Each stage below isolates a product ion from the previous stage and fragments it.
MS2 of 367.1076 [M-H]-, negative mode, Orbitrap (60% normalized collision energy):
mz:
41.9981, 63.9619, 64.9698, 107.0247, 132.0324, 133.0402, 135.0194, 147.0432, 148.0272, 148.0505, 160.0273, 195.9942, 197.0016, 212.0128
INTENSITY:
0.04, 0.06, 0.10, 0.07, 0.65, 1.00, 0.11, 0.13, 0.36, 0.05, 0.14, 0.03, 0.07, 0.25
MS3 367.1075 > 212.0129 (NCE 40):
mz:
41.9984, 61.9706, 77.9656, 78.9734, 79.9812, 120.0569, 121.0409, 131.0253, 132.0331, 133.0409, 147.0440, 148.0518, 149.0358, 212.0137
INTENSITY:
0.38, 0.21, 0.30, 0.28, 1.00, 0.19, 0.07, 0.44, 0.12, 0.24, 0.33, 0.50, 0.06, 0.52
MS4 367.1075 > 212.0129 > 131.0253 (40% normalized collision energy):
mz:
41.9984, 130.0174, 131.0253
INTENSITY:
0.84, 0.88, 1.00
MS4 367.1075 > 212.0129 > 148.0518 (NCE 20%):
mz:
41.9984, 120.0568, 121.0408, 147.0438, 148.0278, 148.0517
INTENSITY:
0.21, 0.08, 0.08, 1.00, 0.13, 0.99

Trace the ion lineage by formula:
C15H19N4O5S- -(C8H13NO2)-> C7H6N3O3S- -(H3NO2S)-> C7H3N2O-
State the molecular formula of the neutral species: C15H20N4O5S
What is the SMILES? CC(NS(=O)(=O)c1ccc2[nH]c(=O)c(=O)[nH]c2c1)C(=O)NC(C)(C)C
